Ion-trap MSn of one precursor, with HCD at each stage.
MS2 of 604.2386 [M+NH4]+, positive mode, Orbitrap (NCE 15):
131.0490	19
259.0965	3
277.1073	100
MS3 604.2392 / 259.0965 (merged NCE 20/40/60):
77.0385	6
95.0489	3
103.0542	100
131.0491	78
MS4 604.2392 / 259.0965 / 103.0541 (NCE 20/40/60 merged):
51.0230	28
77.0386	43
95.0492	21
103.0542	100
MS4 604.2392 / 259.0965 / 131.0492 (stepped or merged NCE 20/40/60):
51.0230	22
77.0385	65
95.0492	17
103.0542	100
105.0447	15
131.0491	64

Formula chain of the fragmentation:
C30H38NO12+, minus C15H23NO8 gives C15H15O4+, minus C7H8O4 gives C8H7+
C30H38NO12+, minus C15H23NO8 gives C15H15O4+, minus C6H8O3 gives C9H7O+
{"formula": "C30H34O12", "class": "Cinnamic acids and derivatives / Cinnamic acid esters", "smiles": "CC1OC(OCC2OC(OC(=O)C=Cc3ccccc3)C(O)C(O)C2O)C(O)C(OC(=O)C=Cc2ccccc2)C1O"}
